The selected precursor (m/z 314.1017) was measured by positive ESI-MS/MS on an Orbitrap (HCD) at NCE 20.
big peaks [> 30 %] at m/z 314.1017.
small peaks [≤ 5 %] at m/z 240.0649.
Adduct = [M+H]+
Formula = C12H16ClN5O3
Groups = alcohol, morpholine, imidazole, pyrimidine, aryl chloride
Smiles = OCC(O)Cn1cnc(Cl)c2nc(N3CCOCC3)nc1-2
